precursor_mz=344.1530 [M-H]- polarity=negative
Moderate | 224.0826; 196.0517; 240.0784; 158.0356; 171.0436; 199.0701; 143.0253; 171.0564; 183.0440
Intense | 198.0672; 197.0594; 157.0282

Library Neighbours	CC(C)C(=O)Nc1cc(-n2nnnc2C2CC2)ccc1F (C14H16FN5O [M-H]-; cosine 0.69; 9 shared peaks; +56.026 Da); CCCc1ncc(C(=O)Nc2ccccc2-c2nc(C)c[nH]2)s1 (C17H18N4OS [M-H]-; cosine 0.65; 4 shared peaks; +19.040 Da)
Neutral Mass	345.1601
Candidate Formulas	C17H20FN5O2 (+0.5 ppm), C10H25FN5O5P (+7.4 ppm), C15H19F4N5 (+7.6 ppm), C19H23NO5 (+7.7 ppm), C12H18F3N9 (-10.0 ppm); 47 CHNOPSFCl formulas within 10 ppm
Formula	C17H20FN5O2
Precursor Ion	C17H19FN5O2-
Smiles	CC(OCC1CC1)C(=O)Nc1cc(-n2nnnc2C2CC2)ccc1F
Instrument	Bruker timsTOF Pro 2
Collision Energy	60 eV
Ccs	184.3
